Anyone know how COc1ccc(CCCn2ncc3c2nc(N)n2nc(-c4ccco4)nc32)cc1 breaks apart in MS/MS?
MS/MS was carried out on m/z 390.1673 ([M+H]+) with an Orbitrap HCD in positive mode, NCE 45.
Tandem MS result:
* 121.065   100
* 242.079   34
* 149.096   18
* 254.079   11
* 390.169   4
* 134.073   3
* 109.039   3
* 91.054   3
* 282.111   3
* 241.071   3
* 161.057   2
* 109.065   2
* 134.046   2
